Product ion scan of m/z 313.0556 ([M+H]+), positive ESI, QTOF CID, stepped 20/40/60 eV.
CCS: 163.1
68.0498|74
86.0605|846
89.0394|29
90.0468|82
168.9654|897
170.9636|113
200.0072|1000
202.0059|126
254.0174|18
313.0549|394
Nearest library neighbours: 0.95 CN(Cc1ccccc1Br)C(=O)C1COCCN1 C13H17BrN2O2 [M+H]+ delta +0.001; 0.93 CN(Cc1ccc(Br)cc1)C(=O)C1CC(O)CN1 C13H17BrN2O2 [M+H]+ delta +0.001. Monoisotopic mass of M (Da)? 312.0473. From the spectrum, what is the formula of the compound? C13H17BrN2O2. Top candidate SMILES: CN(Cc1ccccc1Br)C(=O)C1CC(O)CN1.
